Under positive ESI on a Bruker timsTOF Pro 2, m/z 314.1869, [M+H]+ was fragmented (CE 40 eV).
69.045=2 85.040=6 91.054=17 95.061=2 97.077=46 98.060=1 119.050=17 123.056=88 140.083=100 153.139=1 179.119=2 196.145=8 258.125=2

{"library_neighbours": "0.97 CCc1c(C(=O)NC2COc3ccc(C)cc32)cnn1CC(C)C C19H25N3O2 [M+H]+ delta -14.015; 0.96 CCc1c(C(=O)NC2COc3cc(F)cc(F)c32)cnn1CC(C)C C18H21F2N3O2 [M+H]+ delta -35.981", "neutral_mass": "313.1790", "formula": "C18H23N3O2", "precursor_ion": "C18H24N3O2+", "fragments": "140.083 C6H10N3O+, 123.056 C6H7N2O+, 97.077 C5H9N2+", "smiles": "CCc1c(C(=O)NC2COc3ccccc32)cnn1CC(C)C", "name": "N-(2,3-dihydro-1-benzofuran-3-yl)-5-ethyl-1-(2-methylpropyl)-1H-pyrazole-4-carboxamide"}
